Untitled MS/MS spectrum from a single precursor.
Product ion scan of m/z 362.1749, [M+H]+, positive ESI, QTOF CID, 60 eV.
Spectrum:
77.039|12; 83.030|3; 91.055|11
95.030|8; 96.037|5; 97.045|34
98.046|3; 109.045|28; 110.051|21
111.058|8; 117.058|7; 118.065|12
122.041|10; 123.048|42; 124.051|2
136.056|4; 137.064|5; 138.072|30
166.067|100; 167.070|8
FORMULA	C16H20FN7O2
SMILES	CN(C)c1ccc(C(=O)N2CCN(C(=O)Cn3cnnn3)CC2)c(F)c1
NAME	1-{4-[4-(dimethylamino)-2-fluorobenzoyl]piperazin-1-yl}-2-(1H-1,2,3,4-tetrazol-1-yl)ethan-1-one
